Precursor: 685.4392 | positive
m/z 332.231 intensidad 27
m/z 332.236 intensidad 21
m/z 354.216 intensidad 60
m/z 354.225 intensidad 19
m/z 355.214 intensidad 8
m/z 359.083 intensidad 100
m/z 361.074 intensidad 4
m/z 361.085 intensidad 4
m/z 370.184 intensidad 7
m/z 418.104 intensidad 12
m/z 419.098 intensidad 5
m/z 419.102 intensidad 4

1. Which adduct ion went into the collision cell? [2M+Na]+
2. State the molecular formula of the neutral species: C19H29N3O2
3. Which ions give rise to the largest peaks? 354.216 C19H29N3NaO2+
4. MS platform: Bruker timsTOF Pro 2
5. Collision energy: 20 eV
